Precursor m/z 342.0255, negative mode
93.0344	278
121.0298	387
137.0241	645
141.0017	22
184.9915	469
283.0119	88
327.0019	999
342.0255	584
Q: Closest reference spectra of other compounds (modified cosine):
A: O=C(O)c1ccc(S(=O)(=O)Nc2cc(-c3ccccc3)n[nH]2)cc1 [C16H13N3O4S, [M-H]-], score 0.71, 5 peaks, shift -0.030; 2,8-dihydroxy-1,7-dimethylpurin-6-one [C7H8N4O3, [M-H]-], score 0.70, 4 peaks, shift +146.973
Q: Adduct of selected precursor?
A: [M-H]-
Q: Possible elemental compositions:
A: C12H20Cl2NO2PS (-0.5 ppm), C14H11F2NO5S (+0.5 ppm), C7H17ClF2N3O4PS (-1.8 ppm), C10H15Cl2N3O6 (-3.0 ppm), C7H14ClF3N3O5P (+4.7 ppm); 105 CHNOPSFCl formulas within 10 ppm
Q: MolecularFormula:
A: C14H11F2NO5S
Q: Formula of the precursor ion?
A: C14H10F2NO5S-
Q: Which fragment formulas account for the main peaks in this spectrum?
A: 327.0019 C13H7F2NO5S-, 184.9915 C7H5O4S-, 121.0298 C7H5O2-
Q: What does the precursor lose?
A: CH3 (a methyl radical) to 327.0019
Q: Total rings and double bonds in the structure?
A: 9
Q: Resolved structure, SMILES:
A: COc1c(F)cc(NS(=O)(=O)c2ccc(C(=O)O)cc2)cc1F
Q: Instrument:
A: Bruker timsTOF Pro 2
Q: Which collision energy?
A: 20/40/60 eV combined
Q: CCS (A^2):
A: 172.4
